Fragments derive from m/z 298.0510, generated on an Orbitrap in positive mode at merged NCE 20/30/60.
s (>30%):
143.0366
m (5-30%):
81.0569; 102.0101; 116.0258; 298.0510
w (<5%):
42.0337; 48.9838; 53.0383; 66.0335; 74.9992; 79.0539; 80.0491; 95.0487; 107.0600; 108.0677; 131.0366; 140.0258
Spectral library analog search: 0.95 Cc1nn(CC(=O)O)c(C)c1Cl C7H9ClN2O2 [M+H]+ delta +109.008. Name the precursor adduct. [M+H]+. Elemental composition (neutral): C13H13Cl2N3O. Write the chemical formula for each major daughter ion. 143.0366 C6H8ClN2+; 131.0366 C5H8ClN2+; 80.0491 C5H6N+. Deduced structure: Cc1nn(CC(=O)Nc2ccccc2Cl)c(C)c1Cl.
